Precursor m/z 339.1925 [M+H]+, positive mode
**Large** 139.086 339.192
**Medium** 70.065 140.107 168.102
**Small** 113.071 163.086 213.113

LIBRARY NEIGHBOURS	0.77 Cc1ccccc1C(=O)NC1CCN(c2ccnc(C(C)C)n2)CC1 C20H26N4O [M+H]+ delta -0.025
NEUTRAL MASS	338.1855
FORMULA	C18H22N6O
FRAGMENTS	213.113 C12H13N4+; 139.086 C7H11N2O+
SMILES	COCCn1cc(CNc2nc(-c3cccnc3)nc(C)c2C)cn1
INSTRUMENT	Orbitrap ID-X
COLLISION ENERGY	NCE 20
